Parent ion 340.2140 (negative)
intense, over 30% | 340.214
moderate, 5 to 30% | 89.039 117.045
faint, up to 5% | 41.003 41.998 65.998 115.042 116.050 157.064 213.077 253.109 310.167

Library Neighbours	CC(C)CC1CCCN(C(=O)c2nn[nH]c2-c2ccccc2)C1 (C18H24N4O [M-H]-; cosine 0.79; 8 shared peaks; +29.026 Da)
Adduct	[M-H]-
Candidate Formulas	C19H27N5O (-0.8 ppm), C11H31N7O3S (+1.1 ppm), C14H27F4N5 (+3.0 ppm), C18H31NO5 (+3.1 ppm); 9 CHNOPSFCl formulas within 5 ppm
Formula	C19H27N5O
Rdbe	9
Smiles	N1(C(=O)c2n[nH]nc2-c2ccccc2)CCC(CN(C)C(C)C)CC1
Instrument	Orbitrap ID-X
Collision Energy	merged NCE 20/60
